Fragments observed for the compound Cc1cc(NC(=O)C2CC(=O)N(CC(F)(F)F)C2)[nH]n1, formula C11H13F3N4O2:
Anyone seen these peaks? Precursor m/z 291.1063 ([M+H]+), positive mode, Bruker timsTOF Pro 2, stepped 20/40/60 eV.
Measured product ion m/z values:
(92.031, 12) [C3H4F2N+]
(98.072, 39) [C4H8N3+]
(108.056, 4) [C5H6N3+]
(110.072, 5) [C5H8N3+]
(112.037, 22) [C3H5F3N+]
(124.051, 3)
(134.072, 86)
(152.082, 43)
(180.077, 100) [C8H10N3O2+]
(192.077, 6) [C9H10N3O2+]
(273.097, 16) [C11H12F3N4O+]
(291.107, 55) [C11H14F3N4O2+]
